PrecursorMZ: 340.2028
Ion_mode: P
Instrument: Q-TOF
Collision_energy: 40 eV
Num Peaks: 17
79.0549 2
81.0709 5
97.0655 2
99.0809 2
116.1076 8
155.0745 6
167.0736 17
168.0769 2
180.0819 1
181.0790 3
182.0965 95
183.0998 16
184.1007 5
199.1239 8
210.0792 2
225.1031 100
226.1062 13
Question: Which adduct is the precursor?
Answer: [M+H]+
Question: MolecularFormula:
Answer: C20H25N3O2
Question: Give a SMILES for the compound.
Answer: CC(NC(=O)NCCC1CCCO1)c1ccc(-c2cccnc2)cc1
